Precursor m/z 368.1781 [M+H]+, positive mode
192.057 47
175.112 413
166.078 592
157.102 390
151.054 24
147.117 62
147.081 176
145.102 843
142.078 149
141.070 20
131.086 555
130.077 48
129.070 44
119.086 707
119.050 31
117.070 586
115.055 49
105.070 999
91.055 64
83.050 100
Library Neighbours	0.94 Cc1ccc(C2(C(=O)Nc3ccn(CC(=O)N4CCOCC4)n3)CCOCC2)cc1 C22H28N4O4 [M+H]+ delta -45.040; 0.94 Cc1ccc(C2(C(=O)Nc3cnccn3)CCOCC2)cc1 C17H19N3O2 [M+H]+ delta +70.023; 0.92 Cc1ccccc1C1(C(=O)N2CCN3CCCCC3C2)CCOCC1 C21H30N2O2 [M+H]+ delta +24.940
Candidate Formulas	C21H22FN3O2 (+3.3 ppm), C16H20F3N7 (-6.5 ppm), C16H22F5N3O (+6.9 ppm); 57 CHNOPSFCl formulas within 10 ppm
Formula	C21H22FN3O2
Rdbe	12
Smiles	Cc1ccc(C2(C(=O)Nc3nc4cc(F)ccc4n3C)CCOCC2)cc1
Instrument	Bruker timsTOF Pro 2
Collision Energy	40 eV
Ccs	189.7
